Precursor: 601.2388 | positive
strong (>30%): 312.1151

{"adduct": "[2M+Na]+", "formula": "C15H19N3OS", "instrument": "Bruker timsTOF Pro 2", "collision_energy": "20 eV", "ccs": "241.3"}
